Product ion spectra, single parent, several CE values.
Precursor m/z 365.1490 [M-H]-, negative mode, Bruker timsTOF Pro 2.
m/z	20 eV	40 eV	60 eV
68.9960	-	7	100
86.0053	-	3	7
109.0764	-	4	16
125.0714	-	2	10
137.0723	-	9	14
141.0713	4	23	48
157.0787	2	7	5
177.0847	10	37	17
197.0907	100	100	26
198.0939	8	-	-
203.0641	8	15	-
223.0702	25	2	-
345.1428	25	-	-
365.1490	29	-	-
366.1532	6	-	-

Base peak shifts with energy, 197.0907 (C7H12F3N2O-) first, then 68.9960 (CF3-) at the top of the ramp.
Fragments: 345.1428 C19H19F2N2O2-; 223.0702 C8H10F3N2O2-; 203.0641 C8H9F2N2O2-; 197.0907 C7H12F3N2O-; 177.0847 C7H11F2N2O-; 141.0713 C11H9-; 137.0723 C7H9N2O-; 125.0714 C6H9N2O-
Formula: C19H21F3N2O2
Smiles: CC(C)C(NC(=O)Cc1cccc2ccccc12)C(=O)NCC(F)(F)F
Name: 3-methyl-2-[2-(naphthalen-1-yl)acetamido]-N-(2,2,2-trifluoroethyl)butanamide
